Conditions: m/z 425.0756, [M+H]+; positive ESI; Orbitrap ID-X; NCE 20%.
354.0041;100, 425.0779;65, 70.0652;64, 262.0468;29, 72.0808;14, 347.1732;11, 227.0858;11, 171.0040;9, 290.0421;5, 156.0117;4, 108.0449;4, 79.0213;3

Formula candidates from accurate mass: C19H21ClN2O3S2 (+0.3 ppm), C9H18F6N4O4S2 (+2.3 ppm), C16H14ClFN6O5 (-3.5 ppm), C15H20ClF2N4O2PS (-4.2 ppm); 153 CHNOPSFCl formulas within 5 ppm
Formula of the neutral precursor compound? C19H21ClN2O3S2
Which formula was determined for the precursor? C19H22ClN2O3S2+
Which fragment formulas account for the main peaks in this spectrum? 156.0117 C6H6NO2S+, 72.0808 C4H10N+, 70.0652 C4H8N+
Structure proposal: CC(Sc1ccc(Cl)cc1)C(=O)Nc1ccc(S(=O)(=O)N2CCCC2)cc1
